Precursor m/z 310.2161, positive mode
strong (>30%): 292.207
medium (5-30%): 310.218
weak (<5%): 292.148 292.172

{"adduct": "[M+H]+", "candidate_formulas": "C11H25F2N7O (-0.1 ppm), C13H31N3O3S (+0.7 ppm), C21H27NO (-1.4 ppm), C13H29ClFN5 (-2.4 ppm); 6 CHNOPSFCl formulas within 5 ppm", "formula": "C21H27NO", "smiles": "Cc1cc(C)cc(C(O)(c2cc(C)cc(C)c2)C2CCCN2)c1", "instrument": "Orbitrap ID-X", "collision_energy": "NCE 15"}
